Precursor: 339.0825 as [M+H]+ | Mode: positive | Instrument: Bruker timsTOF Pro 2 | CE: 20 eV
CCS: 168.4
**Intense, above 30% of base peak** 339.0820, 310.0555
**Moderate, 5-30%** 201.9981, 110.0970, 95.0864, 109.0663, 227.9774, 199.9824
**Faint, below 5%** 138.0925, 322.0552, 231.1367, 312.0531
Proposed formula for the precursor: C14H20BrN4O+. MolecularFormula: C14H19BrN4O. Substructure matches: amide, secondary amine, pyrazole, aryl bromide. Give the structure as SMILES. O=C(C1NCC12CCCC2)N1CCn2ncc(Br)c2C1.
